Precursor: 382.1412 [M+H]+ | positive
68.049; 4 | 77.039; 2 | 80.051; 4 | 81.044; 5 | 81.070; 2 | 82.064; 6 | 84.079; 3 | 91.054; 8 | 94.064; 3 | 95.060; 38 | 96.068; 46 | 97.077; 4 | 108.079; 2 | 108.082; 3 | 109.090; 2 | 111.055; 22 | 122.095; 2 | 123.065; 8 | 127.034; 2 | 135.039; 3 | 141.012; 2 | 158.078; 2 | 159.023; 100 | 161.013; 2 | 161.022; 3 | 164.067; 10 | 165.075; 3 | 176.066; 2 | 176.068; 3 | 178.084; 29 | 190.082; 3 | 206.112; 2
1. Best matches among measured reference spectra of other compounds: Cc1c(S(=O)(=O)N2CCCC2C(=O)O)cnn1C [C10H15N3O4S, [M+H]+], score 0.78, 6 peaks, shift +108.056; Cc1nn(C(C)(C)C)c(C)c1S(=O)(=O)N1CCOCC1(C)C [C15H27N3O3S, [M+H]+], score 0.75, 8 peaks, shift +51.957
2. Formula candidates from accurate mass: C15H22F3N3O3S (+1.4 ppm), C13H27F3NO4PS (-3.0 ppm), C15H20ClN7O3 (+6.1 ppm); 111 CHNOPSFCl formulas within 10 ppm
3. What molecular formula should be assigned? C15H22F3N3O3S
4. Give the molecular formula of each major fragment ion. 178.084 C8H11F3N+, 164.067 C7H9F3N+, 97.077 C5H9N2+, 96.068 C5H8N2+, 95.060 C5H7N2+, 91.054 C7H7+, 82.064 C5H8N+, 81.044 C4H5N2+
5. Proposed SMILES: Cc1nn(C)cc1S(=O)(=O)N1CCC(C(F)(F)F)C2(CCOCC2)C1
6. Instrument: Bruker timsTOF Pro 2
7. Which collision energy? 60 eV
8. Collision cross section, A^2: 185.4
